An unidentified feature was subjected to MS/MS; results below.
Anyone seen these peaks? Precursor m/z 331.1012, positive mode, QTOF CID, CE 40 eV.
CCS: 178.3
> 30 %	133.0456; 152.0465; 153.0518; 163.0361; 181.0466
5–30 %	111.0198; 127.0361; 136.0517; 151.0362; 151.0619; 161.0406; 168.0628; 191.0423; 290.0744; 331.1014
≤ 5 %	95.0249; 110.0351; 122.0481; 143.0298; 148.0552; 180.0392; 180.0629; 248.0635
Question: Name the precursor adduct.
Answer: [M+H]+
Question: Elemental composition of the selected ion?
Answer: C16H13F2N4O2+
Question: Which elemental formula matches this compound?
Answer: C16H12F2N4O2
Question: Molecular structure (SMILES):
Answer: C1(c2ccc(F)cc2F)CC1c1nc(-c2cc(OC)ncn2)no1
